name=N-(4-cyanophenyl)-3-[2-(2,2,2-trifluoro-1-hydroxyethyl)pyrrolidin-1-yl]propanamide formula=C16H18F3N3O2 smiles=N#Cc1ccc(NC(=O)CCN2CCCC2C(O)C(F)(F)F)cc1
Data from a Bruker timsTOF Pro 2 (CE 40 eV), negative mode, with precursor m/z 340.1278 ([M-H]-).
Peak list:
s (above 30% of base peak): 117.0461 [C7H5N2-] / 171.0562 [C10H7N2O-]. m (5-30%): 68.9961 [CF3-].
